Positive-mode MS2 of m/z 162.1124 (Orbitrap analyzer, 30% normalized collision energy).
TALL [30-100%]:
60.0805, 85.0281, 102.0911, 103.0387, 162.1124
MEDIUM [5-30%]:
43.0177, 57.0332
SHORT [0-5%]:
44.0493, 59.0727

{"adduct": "[M]+", "formula": "C7H16NO3+", "class": "Organic nitrogen compounds > Organonitrogen compounds > Quaternary ammonium salts", "np_class": "Fatty acids; Fatty esters; Fatty acyl carnitines", "groups": "carboxylic acid, alcohol, quaternary ammonium", "smiles": "C[N+](C)(C)CC(O)CC(=O)O", "name": "L-carnitine", "reported_from": "Homo sapiens, Caenorhabditis elegans"}
